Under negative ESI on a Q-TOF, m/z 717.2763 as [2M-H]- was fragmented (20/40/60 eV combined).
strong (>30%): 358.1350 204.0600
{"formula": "C17H21N5O2S"}
